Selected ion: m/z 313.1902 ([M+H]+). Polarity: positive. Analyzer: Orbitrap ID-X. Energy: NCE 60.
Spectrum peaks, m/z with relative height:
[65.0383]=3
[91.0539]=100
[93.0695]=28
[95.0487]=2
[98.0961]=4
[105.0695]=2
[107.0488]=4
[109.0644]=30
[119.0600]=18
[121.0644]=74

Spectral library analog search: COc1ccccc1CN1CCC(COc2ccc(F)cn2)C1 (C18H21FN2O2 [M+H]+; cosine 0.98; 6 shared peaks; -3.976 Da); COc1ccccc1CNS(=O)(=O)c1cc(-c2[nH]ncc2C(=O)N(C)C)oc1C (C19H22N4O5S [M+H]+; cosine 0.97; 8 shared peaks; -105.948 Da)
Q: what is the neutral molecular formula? C19H24N2O2
Proposed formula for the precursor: C19H25N2O2+
Assign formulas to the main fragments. 121.0644 C8H9O+, 119.0600 C7H7N2+, 109.0644 C7H9O+, 107.0488 C7H7O+, 98.0961 C6H12N+, 93.0695 C7H9+, 91.0539 C7H7+
Which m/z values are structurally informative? 91.0539 = benzyl/tropylium
Predicted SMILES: C(c1ccccc1OC)N1CCCC(COc2ccncc2)C1
